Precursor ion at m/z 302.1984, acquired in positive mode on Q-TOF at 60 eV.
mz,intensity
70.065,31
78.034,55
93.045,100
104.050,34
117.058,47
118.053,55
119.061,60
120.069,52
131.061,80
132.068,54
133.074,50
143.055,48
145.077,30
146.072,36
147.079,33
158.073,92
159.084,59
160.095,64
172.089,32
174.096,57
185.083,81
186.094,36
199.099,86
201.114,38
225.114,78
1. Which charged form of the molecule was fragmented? [M+H]+
2. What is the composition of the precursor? C16H24N5O+
3. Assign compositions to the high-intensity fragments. 199.099 C11H11N4+; 185.083 C10H9N4+; 158.073 C9H8N3+; 131.061 C8H7N2+; 93.045 C5H5N2+
4. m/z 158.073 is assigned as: C9H8N3+
5. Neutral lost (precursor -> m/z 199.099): C5H13NO
6. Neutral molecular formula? C16H23N5O
7. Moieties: alcohol; tertiary amine; pyridine; piperazine; pyrazole
8. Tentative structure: Cc1cnn(-c2cccc(N3CCN(CCO)C(C)C3)n2)c1
9. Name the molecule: 2-{2-methyl-4-[6-(4-methyl-1H-pyrazol-1-yl)pyridin-2-yl]piperazin-1-yl}ethan-1-ol
